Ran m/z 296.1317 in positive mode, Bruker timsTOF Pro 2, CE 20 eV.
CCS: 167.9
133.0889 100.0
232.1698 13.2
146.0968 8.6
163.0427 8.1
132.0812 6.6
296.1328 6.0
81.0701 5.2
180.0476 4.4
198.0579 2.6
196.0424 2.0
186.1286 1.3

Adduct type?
[M+H]+
Give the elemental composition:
C15H21NO3S
Give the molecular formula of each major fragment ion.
180.0476 C9H10NOS+, 163.0427 C6H11O3S+, 133.0889 C9H11N+, 132.0812 C9H10N+, 81.0701 C6H9+
Detected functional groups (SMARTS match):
aniline nitrogen, sulfonamide, benzene ring
Molecular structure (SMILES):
Cc1cccc2c1N(S(=O)(=O)CCC1CCCO1)CC2
